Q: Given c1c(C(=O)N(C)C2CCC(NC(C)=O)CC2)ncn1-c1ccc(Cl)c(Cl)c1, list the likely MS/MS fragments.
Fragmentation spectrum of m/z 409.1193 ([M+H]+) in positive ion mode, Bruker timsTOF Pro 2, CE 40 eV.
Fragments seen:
tall:
140.1078 [C8H14NO+]; 238.9779 [C10H5Cl2N2O+]
medium:
81.0701 [C6H9+]; 98.0968 [C6H12N+]; 252.0094 [C11H8Cl2N3+]; 270.0200 [C11H10Cl2N3O+]
short:
79.0544 [C6H7+]; 256.9883
Ion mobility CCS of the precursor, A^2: 194.0
